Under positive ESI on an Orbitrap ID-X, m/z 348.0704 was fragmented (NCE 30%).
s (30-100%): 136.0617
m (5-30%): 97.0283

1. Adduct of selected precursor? [M+H]+
2. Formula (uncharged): C10H14N5O7P
3. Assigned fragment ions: 136.0617 C5H6N5+, 97.0283 C5H5O2+
4. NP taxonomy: Carbohydrates > Nucleosides
5. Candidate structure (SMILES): Nc1ncnc2c1ncn2C1OC(COP(=O)(O)O)C(O)C1O
6. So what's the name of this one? 5'-adenylic acid
7. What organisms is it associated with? Homo sapiens, Caenorhabditis elegans, Phaseolus vulgaris and others
